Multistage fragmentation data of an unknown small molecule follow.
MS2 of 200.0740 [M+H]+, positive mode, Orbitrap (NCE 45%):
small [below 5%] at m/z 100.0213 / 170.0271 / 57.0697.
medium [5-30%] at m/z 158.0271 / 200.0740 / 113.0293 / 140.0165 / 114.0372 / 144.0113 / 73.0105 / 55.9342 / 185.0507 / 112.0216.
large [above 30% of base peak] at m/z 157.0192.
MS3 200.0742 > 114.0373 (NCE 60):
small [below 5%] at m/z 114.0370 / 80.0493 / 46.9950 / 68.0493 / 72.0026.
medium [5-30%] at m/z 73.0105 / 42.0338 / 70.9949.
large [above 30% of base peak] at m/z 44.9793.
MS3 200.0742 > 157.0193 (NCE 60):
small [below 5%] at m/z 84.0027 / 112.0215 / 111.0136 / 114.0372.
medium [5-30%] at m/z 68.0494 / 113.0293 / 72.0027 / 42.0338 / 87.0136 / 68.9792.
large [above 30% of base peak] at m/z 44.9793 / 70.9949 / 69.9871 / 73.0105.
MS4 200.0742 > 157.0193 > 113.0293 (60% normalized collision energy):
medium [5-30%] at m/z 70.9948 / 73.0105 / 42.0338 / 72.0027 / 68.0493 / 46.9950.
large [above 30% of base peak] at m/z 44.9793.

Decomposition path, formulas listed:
C9H14NO2S+ -(C4H6O2)-> C5H8NS+
C9H14NO2S+ -(C3H7)-> C6H7NO2S+ -(CO2)-> C5H7NS+
formula: C9H13NO2S
smiles: Cc1nc(CC(C)C)sc1C(=O)O
